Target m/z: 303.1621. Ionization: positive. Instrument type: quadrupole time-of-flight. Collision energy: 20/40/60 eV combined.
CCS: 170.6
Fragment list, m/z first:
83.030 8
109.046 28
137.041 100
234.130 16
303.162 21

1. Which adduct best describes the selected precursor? [M+H]+
2. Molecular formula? C16H19FN4O
3. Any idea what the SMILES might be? C(=O)(c1cc(C)ccc1F)N1CCC(Cn2cncn2)CC1
